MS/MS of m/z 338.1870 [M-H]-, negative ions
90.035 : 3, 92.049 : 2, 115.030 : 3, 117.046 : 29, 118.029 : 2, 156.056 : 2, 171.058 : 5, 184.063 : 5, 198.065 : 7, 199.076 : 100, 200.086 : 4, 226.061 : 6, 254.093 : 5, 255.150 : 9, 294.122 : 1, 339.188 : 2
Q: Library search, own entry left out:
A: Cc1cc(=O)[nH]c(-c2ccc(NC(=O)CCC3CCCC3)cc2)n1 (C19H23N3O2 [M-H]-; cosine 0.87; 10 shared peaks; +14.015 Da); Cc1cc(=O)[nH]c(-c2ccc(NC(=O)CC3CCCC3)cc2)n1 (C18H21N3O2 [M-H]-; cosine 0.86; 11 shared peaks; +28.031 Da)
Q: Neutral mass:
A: 339.1947
Q: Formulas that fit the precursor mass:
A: C20H25N3O2 (-1.2 ppm), C13H30N3O5P (+5.8 ppm), C19H30ClNO2 (-6.6 ppm), C14H27F2N3O4 (-7.9 ppm), C15H31FNO4P (-9.4 ppm); 28 CHNOPSFCl formulas within 10 ppm
Q: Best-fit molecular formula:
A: C20H25N3O2
Q: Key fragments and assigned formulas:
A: 226.061 C12H8N3O2-; 198.065 C11H8N3O-; 171.058 C10H7N2O-
Q: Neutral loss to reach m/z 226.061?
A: C8H16
Q: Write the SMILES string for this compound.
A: Cc1cc(=O)[nH]c(-c2ccc(NC(=O)C3CCCCC3(C)C)cc2)n1
Q: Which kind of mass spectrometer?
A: Bruker timsTOF Pro 2
Q: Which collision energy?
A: 60 eV
Q: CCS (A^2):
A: 205.1
